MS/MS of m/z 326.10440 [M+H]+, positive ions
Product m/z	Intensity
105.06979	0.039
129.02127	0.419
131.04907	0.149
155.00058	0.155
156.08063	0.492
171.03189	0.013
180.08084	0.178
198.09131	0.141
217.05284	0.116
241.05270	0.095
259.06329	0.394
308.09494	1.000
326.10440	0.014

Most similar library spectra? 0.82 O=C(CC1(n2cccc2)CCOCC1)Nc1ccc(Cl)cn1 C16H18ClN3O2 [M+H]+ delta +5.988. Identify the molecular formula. C18H16ClN3O. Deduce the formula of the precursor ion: C18H17ClN3O+. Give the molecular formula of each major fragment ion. 308.09494 C18H15ClN3+, 156.08063 C11H10N+, 129.02127 C5H6ClN2+. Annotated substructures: amide; benzene ring; pyridine; aryl chloride. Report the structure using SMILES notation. c1(Cl)ccc(NC(=O)CC(c2ccccc2)n2cccc2)nc1. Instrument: Orbitrap ID-X. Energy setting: 20% (normalized).
